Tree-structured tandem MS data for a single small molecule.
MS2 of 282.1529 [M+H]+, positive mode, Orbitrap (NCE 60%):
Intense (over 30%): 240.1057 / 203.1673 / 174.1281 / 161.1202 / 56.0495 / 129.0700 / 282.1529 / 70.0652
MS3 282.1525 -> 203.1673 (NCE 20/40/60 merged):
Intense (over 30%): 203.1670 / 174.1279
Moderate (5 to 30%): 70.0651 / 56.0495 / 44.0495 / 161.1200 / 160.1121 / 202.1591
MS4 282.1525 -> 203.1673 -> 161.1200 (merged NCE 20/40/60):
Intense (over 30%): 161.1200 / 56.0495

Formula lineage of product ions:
C15H24NO2S+ -(CH3O2S)-> C14H21N+ -(C3H6)-> C11H15N+
Deduce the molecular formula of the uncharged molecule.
C15H23NO2S
Structure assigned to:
Pridopidine
Identify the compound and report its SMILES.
CCCN1CCC(c2cccc(S(C)(=O)=O)c2)CC1
